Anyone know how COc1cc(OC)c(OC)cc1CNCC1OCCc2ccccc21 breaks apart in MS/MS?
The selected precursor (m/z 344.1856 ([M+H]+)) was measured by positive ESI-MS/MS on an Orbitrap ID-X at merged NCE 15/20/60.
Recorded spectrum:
91.0541 (I=3)(C7H7+) 108.0569 (I=3)(C7H8O+) 121.0283 (I=3)(C7H5O2+) 136.0518 (I=16)(C8H8O2+) 151.0753 (I=45)(C9H11O2+) 181.0858 (I=100)(C10H13O3+)
